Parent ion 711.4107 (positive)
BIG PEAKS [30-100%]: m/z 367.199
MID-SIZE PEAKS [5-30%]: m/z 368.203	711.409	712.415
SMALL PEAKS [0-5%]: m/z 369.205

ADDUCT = [2M+Na]+
NEUTRAL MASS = 344.2100
FORMULA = C20H28N2O3
INSTRUMENT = Bruker timsTOF Pro 2
COLLISION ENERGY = 20 eV
CCS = 269.6
